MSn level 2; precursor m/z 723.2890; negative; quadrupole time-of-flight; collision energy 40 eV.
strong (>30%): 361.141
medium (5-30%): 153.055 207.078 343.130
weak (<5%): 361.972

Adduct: [2M-H]-
Formula: C18H22N2O6
Fragments: 361.141 C18H21N2O6-; 343.130 C18H19N2O5-; 207.078 C10H11N2O3-; 153.055 C8H9O3-
Smiles: COc1cc(NC(=O)CC2(C(=O)O)CCCC2)ccc1N1CCOC1=O
Name: 1-({[3-methoxy-4-(2-oxo-1,3-oxazolidin-3-yl)phenyl]carbamoyl}methyl)cyclopentane-1-carboxylic acid
